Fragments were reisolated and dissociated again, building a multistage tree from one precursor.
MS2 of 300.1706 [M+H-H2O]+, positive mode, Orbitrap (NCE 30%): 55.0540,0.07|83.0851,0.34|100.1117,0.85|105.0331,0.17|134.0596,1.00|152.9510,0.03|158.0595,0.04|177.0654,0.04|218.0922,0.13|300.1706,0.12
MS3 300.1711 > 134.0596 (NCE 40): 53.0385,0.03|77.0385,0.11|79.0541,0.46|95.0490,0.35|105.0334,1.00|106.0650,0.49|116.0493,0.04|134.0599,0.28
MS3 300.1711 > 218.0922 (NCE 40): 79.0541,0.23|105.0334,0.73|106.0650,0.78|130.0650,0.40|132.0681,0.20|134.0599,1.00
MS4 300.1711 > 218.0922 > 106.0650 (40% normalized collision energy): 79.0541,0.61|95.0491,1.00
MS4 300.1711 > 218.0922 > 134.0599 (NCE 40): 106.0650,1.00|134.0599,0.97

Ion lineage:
C17H22N3O2+ -(C6H10)-> C11H12N3O2+ -(C4H4N2O2)-> C7H8N+
1. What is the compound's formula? C17H23N3O3
2. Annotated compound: 3-(3-hydroxy-2,3-dimethylbutan-2-yl)-1-(3-methyl-5-phenyl-1,2-oxazol-4-yl)urea
3. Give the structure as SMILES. Cc1noc(-c2ccccc2)c1NC(=O)NC(C)(C)C(C)(C)O
